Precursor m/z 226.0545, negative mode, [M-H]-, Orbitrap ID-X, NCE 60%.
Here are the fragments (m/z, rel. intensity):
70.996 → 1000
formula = C10H13NO3S
smiles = Cc1nc(C2CCCOC2)sc1C(=O)O
